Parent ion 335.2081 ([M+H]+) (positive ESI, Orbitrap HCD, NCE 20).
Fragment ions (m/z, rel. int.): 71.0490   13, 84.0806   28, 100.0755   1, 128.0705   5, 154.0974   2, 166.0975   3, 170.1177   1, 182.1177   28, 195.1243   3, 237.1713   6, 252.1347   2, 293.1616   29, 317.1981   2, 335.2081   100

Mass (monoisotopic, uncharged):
334.2005
Elemental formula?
C17H26N4O3
Which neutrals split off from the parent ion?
C3H6 (propene) to 293.1616
Diagnostic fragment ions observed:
84.0806 = tetrahydropyridinium (piperidine type)
Structure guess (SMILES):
CCCOc1nccnc1NC1CCN(C(=O)C2CCCO2)CC1
What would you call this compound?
N-[1-(OXOLANE-2-CARBONYL)PIPERIDIN-4-YL]-3-PROPOXYPYRAZIN-2-AMINE
